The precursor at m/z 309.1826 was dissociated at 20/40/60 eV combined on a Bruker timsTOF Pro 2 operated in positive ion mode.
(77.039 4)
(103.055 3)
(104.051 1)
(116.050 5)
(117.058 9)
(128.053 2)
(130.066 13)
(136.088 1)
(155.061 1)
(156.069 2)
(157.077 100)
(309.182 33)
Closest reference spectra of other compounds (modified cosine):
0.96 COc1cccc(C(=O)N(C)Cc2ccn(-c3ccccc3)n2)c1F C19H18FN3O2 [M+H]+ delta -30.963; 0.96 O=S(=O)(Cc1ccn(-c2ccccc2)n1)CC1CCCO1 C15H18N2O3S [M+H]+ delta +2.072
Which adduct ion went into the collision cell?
[M+H]+
Formula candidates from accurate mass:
C19H23F3 (+0.4 ppm), C17H20N6 (+1.2 ppm), C16H24F4O (-3.3 ppm), C16H24N2O4 (+5.6 ppm); 23 CHNOPSFCl formulas within 10 ppm
Which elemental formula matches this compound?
C17H20N6
Label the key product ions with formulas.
157.077 C10H9N2+, 77.039 C6H5+
DBE:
11
Structure, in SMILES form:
Cc1nc2n(n1)CC(NCc1ccn(-c3ccccc3)n1)CC2
